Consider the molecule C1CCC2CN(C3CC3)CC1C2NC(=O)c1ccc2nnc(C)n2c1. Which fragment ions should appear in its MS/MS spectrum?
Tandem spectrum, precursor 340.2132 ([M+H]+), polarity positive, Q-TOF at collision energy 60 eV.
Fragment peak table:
strong (>30%): 112.113 [C7H14N+] 119.025 132.058 160.051 [C8H6N3O+]
medium (5-30%): 70.065 [C4H8N+] 79.054 [C6H7+] 91.055 [C7H7+] 232.144
